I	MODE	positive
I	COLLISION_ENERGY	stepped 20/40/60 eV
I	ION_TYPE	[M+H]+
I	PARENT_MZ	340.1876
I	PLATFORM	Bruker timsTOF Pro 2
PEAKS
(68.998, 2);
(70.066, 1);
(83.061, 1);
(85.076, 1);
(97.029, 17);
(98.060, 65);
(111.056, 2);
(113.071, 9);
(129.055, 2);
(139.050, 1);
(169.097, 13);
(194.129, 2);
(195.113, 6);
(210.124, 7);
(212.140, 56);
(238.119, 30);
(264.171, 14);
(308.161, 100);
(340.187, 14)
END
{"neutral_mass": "339.1794", "fragments": "308.161 C15H22N3O4+, 238.119 C11H16N3O3+, 212.140 C10H18N3O2+, 98.060 C5H8NO+, 97.029 C5H5O2+", "neutral_losses": "CH4O (methanol) to 308.161", "formula": "C16H25N3O5", "smiles": "CCC(C(=O)OC)C(=O)N1CCN(C(=O)C(=O)N2CCCC2)CC1", "name": "methyl 2-{4-[2-oxo-2-(pyrrolidin-1-yl)acetyl]piperazine-1-carbonyl}butanoate"}
